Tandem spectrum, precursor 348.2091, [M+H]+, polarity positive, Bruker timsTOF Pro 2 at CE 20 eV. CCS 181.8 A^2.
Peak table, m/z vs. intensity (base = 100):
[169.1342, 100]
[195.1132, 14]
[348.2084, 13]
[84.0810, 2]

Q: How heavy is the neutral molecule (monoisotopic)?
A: 347.2009
Q: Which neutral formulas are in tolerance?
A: C21H30ClNO (+0.7 ppm), C9H27F2N9OS (-2.6 ppm), C19H26FN3O2 (+2.6 ppm); 28 CHNOPSFCl formulas within 10 ppm
Q: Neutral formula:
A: C19H26FN3O2
Q: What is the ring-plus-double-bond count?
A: 8
Q: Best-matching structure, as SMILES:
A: CC(Cc1ccccc1F)NC(=O)N1CCCC(N2CCCC2=O)C1
